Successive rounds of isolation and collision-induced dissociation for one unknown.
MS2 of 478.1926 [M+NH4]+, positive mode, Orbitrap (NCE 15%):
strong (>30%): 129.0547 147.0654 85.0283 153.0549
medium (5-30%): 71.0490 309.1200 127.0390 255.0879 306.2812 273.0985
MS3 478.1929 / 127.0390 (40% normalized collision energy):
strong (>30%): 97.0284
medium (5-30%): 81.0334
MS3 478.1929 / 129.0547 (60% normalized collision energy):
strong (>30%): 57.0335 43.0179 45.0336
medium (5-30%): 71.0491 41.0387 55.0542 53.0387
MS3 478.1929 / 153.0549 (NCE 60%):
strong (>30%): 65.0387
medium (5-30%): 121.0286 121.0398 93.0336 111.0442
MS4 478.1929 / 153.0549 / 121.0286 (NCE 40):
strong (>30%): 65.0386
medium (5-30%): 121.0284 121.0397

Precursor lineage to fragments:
C20H32NO12+, minus C14H25NO9 gives C6H7O3+
C20H32NO12+, minus C14H23NO9 gives C6H9O3+
C20H32NO12+, minus C12H23NO9 gives C8H9O3+, minus CH4O gives C7H5O2+
Formula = C20H28O12
Smiles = COC(=O)c1ccccc1OC1OC(CO)C(O)C(O)C1OC1OC(C)C(O)C(O)C1O
